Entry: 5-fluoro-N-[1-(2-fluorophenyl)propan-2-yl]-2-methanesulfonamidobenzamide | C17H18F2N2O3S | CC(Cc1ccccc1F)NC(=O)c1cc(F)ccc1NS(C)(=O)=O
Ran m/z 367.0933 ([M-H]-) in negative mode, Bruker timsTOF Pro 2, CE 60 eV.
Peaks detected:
78.9854 (7%); 90.0341 (7%); 108.0249 (4%); 109.0328 (25%); 109.0455 (100%); 110.0410 (94%); 115.0307 (7%); 135.0366 (62%); 153.0471 (4%); 161.0518 (6%); 163.0308 (21%); 177.0466 (4%)
Ion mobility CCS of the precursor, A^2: 178.6
